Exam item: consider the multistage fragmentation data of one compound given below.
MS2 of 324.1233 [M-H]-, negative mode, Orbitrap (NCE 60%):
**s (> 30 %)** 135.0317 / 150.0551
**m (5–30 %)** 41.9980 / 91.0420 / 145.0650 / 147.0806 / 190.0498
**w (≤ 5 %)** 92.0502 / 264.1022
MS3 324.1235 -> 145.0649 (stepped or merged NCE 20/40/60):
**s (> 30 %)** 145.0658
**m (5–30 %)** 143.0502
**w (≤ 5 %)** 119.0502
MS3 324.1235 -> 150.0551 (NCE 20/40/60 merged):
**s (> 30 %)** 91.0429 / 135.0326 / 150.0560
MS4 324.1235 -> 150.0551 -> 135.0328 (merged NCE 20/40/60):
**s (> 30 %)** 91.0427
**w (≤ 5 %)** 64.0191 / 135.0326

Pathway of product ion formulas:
C19H18NO4- -(C9H9NO3)-> C10H9O-
C19H18NO4- -(C11H10O2)-> C8H8NO2- -(CH3)-> C7H5NO2-
- What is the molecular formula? C19H19NO4
- Can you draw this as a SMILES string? COC(=O)c1ccc(NC(=O)CCc2ccc3c(c2)CCO3)cc1
- Compound: methyl 4-{[3-(2,3-dihydro-1-benzofuran-5-yl)propanoyl]amino}benzoate
